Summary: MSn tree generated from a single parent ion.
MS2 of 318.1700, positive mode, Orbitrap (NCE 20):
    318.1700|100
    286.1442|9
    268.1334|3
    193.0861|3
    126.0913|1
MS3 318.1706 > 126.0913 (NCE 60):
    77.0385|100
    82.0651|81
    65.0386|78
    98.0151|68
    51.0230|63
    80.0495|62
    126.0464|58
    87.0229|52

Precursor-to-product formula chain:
C18H24NO4+ -(C11H12O3)-> C7H12NO+
ADDUCT	[M+H]+
FORMULA	C18H23NO4
CLASS	Organoheterocyclic compounds > Quinolines and derivatives > Benzoquinolines
SMILES	COc1cc2c(cc1OC)C1C(O)C(OC)C=C3CCN(C2)C31
NAME	Galanthine
